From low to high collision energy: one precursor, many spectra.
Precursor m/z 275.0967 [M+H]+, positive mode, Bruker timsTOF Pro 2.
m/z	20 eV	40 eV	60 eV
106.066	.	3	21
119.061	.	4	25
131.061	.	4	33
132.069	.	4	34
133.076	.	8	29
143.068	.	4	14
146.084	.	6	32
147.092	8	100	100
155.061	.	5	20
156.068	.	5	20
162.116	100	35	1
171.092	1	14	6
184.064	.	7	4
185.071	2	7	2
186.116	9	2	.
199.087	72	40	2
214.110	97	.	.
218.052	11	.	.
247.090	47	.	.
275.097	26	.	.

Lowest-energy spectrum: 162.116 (C10H14N2+) on top. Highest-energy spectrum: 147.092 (C9H11N2+) on top.
Question: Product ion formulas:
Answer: 171.092 C11H11N2+; 162.116 C10H14N2+; 156.068 C10H8N2+; 155.061 C10H7N2+; 147.092 C9H11N2+; 146.084 C9H10N2+; 133.076 C8H9N2+; 132.069 C8H8N2+
Question: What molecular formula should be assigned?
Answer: C13H14N4OS
Question: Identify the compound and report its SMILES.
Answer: CCN1CCN(C(=O)c2csnn2)c2ccccc21
